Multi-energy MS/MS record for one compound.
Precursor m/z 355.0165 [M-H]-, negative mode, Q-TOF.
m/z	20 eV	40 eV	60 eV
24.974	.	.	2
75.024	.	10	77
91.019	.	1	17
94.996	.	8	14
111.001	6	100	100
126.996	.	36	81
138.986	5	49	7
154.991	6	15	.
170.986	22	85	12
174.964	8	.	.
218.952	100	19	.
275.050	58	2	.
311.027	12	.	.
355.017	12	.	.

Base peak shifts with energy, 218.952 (C7H4ClO4S-) first, then 111.001 (C6H4Cl-) at the top of the ramp.
Q: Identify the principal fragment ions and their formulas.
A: 311.027 C13H12ClN2O3S-, 275.050 C13H11N2O3S-, 218.952 C7H4ClO4S-, 154.991 C7H4ClO2-, 138.986 C6H3O2S-, 126.996 C6H4ClO-, 111.001 C6H4Cl-, 91.019 C6H3O-
Q: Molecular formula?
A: C14H13ClN2O5S
Q: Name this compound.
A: 2-chloro-4-[(5-cyclopropyl-3-methyl-1,2-oxazol-4-yl)sulfamoyl]benzoic acid
Q: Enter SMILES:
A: Cc1noc(C2CC2)c1NS(=O)(=O)c1ccc(C(=O)O)c(Cl)c1
